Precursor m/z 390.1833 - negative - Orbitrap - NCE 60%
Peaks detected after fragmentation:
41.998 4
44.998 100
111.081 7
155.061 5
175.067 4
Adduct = [M+HCOO]-
Neutral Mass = 345.1853
Formula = C19H24FN3O2
Diagnostic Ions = 41.998 = cyanate
Smiles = Cn1cc(-c2ccc(F)c(C(=O)NCC3(C)CCCCC3O)c2)cn1
